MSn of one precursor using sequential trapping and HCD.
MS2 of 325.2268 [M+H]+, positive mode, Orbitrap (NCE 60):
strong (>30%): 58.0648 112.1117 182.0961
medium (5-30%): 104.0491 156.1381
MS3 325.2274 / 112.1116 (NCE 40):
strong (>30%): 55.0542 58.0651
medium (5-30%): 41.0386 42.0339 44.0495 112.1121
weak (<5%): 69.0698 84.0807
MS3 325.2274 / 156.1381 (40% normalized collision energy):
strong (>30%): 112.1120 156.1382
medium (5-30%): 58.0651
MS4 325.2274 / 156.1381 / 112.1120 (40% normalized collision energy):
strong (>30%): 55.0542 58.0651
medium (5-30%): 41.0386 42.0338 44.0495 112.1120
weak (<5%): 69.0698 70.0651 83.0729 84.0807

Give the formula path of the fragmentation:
C21H29N2O+, minus C14H15NO gives C7H14N+
C21H29N2O+, minus C12H11N gives C9H18NO+, minus C2H4O gives C7H14N+
formula: C21H28N2O
smiles: OC(CN1CCCCCC1)CN(c1ccccc1)c1ccccc1
